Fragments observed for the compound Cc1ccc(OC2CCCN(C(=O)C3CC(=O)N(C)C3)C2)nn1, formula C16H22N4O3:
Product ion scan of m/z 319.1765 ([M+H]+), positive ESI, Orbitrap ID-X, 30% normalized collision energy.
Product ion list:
+++ > 30 %: m/z 84.081 [C5H10N+], 209.129 [C11H17N2O2+]
++ 5–30 %: m/z 44.049 [C2H6N+], 156.138, 166.086 [C9H12NO2+], 206.109
